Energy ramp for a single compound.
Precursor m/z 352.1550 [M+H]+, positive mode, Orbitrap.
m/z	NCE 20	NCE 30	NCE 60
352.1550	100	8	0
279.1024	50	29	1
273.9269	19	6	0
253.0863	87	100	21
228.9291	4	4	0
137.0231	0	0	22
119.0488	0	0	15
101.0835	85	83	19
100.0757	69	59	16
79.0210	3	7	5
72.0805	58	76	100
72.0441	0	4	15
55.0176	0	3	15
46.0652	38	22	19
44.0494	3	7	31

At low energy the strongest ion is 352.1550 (C21H22NO4+), but at high energy 72.0805 (C4H10N+) outgrows it.
FRAGMENTS: 279.1024 C18H15O3+; 253.0863 C16H13O3+; 119.0488 C8H7O+; 101.0835 C5H11NO+; 100.0757 C5H10NO+; 72.0805 C4H10N+; 72.0441 C3H6NO+; 55.0176 C3H3O+
FORMULA: C21H21NO4
SMILES: Cc1ccccc1-c1cc(=O)oc2cc(OC(C)C(=O)N(C)C)ccc12
NAME: IMT1
